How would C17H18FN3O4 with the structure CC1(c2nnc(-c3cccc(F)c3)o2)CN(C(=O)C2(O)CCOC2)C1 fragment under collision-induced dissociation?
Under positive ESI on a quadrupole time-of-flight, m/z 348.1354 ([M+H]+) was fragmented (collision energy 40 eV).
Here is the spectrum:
(95.029 3) | (96.045 3) | (97.029 11) | (122.041 7) | (123.025 10) | (162.072 17) | (163.032 6) | (177.083 19) | (205.078 100) | (217.078 7) | (232.089 5) | (260.084 3)
CCS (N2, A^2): 184.5
